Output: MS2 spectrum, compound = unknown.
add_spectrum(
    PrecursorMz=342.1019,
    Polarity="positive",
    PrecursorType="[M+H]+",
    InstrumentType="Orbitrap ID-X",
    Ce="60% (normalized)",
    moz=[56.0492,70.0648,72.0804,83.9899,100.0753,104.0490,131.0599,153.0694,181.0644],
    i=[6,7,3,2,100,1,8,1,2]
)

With [M+H]+ as the ion type, we get M = 342.1019 - 1.0073 = 341.0946.
Mass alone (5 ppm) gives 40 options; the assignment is C16H15N5O2S, error -0.1 ppm, RDBE 12.
Product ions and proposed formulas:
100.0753 C5H10NO+, loss of C11H6N4OS; methylene-morpholinium
72.0804 C4H10N+, loss of C12H6N4O2S
70.0648 C4H8N+, loss of C12H8N4O2S
56.0492 C3H6N+, loss of C13H10N4O2S
Substructure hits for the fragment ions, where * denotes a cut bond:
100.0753 *CN1CCOCC1
It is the C16H15N5O2S compound drawn as c1ccc2oc(-c3nn4c(CN5CCOCC5)nnc4s3)cc2c1.
